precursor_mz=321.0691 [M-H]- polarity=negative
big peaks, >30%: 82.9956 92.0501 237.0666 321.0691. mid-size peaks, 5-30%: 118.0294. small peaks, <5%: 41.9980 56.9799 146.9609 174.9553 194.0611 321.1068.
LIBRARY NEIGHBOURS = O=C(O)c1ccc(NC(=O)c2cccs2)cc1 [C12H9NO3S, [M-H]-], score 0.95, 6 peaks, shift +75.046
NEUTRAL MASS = 322.0776
FORMULA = C18H14N2O2S
DIAGNOSTIC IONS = 41.9980 = cyanate
GROUPS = amide; benzene ring; thiophene
SMILES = c1ccc(NC(=O)c2ccc(NC(=O)c3cccs3)cc2)cc1
INSTRUMENT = Orbitrap ID-X
COLLISION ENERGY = NCE 20/45/60 merged
